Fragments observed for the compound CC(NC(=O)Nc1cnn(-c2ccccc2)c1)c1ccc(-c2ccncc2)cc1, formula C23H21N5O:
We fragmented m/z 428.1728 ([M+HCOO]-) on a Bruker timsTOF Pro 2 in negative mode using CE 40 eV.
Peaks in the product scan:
# over 30%
158.0724; 154.0664; 131.0613
# 5 to 30%
223.0932; 223.0866; 157.0406
Collision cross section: 218.4
